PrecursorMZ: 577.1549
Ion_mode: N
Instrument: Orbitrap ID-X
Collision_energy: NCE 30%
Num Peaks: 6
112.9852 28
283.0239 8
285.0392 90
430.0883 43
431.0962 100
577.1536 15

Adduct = [M-H]-
Candidate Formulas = C27H30O14 (-2.4 ppm), C22H34Cl2F6O6 (-2.6 ppm), C18H30ClF3N8O6S (-4.8 ppm); 404 CHNOPSFCl formulas within 5 ppm
Formula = C27H30O14
Precursor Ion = C27H29O14-
Fragments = 431.0962 C21H19O10-, 430.0883 C21H18O10-, 285.0392 C15H9O6-, 283.0239 C15H7O6-
Neutral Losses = C6H10O4 (an anhydro-deoxyhexose) to 431.0962
Class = Phenylpropanoids and polyketides > Flavonoids > Flavonoid glycosides
Np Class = Shikimates and Phenylpropanoids; Flavonoids; Flavonols
Name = Kaempferitrin
Smiles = CC1OC(Oc2cc(O)c3c(=O)c(OC4OC(C)C(O)C(O)C4O)c(-c4ccc(O)cc4)oc3c2)C(O)C(O)C1O
Reported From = Arabidopsis thaliana, Chenopodiastrum murale and others
